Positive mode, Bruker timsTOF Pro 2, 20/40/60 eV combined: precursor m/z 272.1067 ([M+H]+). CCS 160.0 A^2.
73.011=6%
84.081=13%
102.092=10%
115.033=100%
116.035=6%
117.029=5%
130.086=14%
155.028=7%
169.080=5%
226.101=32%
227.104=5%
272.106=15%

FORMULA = C11H17N3O3S
FRAGMENTS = 226.101 C10H16N3OS+, 130.086 C6H12NO2+, 115.033 C4H7N2S+
NAME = 2-({[(4-methyl-1,3-thiazol-2-yl)carbamoyl]methyl}amino)pentanoic acid
SMILES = c1(C)csc(NC(=O)CNC(CCC)C(=O)O)n1
